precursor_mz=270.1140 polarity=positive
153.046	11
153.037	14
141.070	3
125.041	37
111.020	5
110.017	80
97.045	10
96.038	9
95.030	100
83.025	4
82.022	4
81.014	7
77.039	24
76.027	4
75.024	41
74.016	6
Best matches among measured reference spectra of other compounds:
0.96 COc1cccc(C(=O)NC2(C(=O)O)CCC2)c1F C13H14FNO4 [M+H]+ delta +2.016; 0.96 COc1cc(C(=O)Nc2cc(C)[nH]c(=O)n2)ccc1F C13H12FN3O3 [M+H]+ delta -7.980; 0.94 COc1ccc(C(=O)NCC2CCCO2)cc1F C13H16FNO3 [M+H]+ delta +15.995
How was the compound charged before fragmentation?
[M+H]+
Formulas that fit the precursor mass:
C13H16FNO4 (+1.4 ppm), C16H15NO3 (+5.7 ppm), C14H17F2NS (+6.5 ppm); 19 CHNOPSFCl formulas within 10 ppm
Formula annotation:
C13H16FNO4
Which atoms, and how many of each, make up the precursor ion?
C13H17FNO4+
Anyone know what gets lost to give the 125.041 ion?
C6H11NO3
Give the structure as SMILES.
COc1cc(C(=O)NCC(C)(C)C(=O)O)ccc1F
MS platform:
Bruker timsTOF Pro 2
CE:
60 eV
CCS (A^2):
229.6
